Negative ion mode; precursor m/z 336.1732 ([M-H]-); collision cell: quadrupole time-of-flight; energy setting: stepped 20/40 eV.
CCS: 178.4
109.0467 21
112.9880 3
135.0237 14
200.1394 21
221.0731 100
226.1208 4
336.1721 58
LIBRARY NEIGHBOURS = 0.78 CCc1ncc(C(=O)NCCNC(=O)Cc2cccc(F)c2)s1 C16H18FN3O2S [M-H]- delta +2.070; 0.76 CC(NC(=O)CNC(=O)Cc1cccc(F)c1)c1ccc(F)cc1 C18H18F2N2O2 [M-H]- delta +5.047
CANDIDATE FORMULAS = C17H24FN3O3 (+0.9 ppm), C16H29ClFNO3 (-4.5 ppm), C25H23N (-7.6 ppm), C13H20FN9O (+8.9 ppm); 28 CHNOPSFCl formulas within 10 ppm
FORMULA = C17H24FN3O3
SMILES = COC1CCCN(C(=O)NCCNC(=O)Cc2ccc(F)cc2)C1
